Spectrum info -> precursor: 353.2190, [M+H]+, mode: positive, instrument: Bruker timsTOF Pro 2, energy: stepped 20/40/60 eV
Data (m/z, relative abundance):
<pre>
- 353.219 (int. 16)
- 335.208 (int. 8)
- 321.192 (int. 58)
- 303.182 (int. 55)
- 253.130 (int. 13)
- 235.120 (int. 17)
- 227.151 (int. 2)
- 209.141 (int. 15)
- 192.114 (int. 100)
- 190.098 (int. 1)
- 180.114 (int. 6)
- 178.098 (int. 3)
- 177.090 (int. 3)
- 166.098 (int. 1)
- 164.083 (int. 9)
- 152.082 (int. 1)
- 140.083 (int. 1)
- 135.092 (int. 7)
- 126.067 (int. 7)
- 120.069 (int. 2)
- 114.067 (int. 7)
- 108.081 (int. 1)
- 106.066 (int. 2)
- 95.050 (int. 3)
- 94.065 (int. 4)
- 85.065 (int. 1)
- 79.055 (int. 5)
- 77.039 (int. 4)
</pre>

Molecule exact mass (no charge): 352.2111
Suggest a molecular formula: C17H28N4O4
Looking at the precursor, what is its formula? C17H29N4O4+
Structure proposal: COC1(CC(=O)NCC2CC(c3nn(C)c(=O)n3C)CC2O)CCC1
